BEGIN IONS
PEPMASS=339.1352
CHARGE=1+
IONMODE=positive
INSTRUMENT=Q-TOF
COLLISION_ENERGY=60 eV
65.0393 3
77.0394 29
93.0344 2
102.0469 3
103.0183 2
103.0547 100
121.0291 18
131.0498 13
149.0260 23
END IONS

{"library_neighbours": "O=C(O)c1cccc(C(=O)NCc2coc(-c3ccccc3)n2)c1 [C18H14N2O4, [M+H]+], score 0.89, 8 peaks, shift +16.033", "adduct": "[M+H]+", "formula": "C19H18N2O4", "fragments": "131.0498 C9H7O+, 121.0291 C7H5O2+, 103.0547 C8H7+, 77.0394 C6H5+", "smiles": "O=C1CC(c2ccccc2)N(C(=O)c2ccc(C(=O)O)cc2)CCN1"}
